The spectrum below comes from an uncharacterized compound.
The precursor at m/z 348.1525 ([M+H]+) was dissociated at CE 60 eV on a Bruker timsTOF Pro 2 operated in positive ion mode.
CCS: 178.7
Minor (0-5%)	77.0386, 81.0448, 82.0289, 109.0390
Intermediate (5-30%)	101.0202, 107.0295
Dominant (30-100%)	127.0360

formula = C18H19F2N3O2
groups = amide, methoxy, benzene ring, aryl fluoride
smiles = c1cc(F)cc(CN(C(=O)c2ccc(OC)nn2)C2CCCC2)c1F
